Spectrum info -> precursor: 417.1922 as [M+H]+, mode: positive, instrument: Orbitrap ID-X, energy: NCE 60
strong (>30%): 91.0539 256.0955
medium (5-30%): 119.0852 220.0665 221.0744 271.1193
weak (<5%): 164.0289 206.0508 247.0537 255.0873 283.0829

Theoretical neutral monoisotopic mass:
416.1848
Formulas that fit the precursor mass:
C24H24N4O3 (+0.2 ppm), C16H26ClFN8O2 (-0.5 ppm), C20H29FO8 (+0.7 ppm), C18H31F3O5S (+1.2 ppm), C21H33FO3S2 (-1.4 ppm); 68 CHNOPSFCl formulas within 5 ppm
Identify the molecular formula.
C24H24N4O3
Calculated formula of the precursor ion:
C24H25N4O3+
Molecular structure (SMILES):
CCC(C(=O)Nc1cc(-c2cn3nc(OC)ccc3n2)ccc1OC)c1ccccc1
